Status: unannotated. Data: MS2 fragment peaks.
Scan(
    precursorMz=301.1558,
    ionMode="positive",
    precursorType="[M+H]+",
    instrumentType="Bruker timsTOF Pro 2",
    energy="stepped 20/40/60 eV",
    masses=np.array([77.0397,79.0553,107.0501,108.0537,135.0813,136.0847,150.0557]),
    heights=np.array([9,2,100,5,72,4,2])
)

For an [M+H]+ ion, the uncharged species has mass 301.1558 - 1.0073 = 300.1485 Da.
The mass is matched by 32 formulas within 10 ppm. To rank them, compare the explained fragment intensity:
C14H21FN2O4 0.0 ppm, 100%
C17H20N2O3 +3.8 ppm, 100%
C11H22F2N2O5 -3.8 ppm, 100%
C11H21N6O2P +7.2 ppm, 100%
Tied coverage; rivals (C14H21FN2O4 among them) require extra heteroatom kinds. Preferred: C17H20N2O3, +3.8 ppm, RDBE 9.
With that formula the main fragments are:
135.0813 C9H11O+, loss of C8H10N2O2
107.0501 C7H7O+, loss of C10H14N2O2; hydroxybenzyl
77.0397 C6H5+, loss of C11H16N2O3; phenyl
Substructures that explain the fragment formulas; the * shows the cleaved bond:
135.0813 *Cc1ccc(OCC)cc1
77.0397 *c1ccc(*)cc1
It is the C17H20N2O3 compound drawn as CCOc1ccc(CNC(=O)c2cn(C)c(C)cc2=O)cc1.
